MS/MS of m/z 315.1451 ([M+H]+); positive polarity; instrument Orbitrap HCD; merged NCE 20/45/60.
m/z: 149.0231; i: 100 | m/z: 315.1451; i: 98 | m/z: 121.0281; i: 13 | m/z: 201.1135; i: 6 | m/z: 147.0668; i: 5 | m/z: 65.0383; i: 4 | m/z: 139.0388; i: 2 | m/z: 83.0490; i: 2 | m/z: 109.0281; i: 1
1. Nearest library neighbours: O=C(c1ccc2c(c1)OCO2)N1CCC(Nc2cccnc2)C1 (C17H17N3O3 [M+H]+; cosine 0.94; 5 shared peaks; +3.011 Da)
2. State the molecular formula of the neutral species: C16H18N4O3
3. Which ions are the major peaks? 149.0231 C8H5O3+, 147.0668 C7H7N4+, 121.0281 C7H5O2+, 65.0383 C5H5+
4. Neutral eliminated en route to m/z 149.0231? C8H14N4
5. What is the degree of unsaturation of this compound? 10
6. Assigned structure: CC(C)c1nnc2n1CCN(C(=O)c1ccc3c(c1)OCO3)C2
7. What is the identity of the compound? 7-(2H-1,3-BENZODIOXOLE-5-CARBONYL)-3-(PROPAN-2-YL)-5H,6H,7H,8H-[1,2,4]TRIAZOLO[4,3-A]PYRAZINE
